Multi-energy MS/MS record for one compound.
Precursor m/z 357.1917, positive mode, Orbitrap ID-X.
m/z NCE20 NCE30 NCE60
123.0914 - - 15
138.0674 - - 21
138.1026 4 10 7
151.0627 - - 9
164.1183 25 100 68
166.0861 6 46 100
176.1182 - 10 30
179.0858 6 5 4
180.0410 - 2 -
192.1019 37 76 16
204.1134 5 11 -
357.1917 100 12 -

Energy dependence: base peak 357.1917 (C19H25N4O3+) at low CE -> 166.0861 (C9H12NO2+) at high CE.
adduct: [M+H]+
fragments: 204.1134 C11H14N3O+, 192.1019 C11H14NO2+, 176.1182 C10H14N3+, 166.0861 C9H12NO2+, 164.1183 C9H14N3+, 138.0674 C8H10O2+
formula: C19H24N4O3
smiles: COc1cc(OC)cc(N2CCC(N(C)c3nc(C)cc(C)n3)C2=O)c1
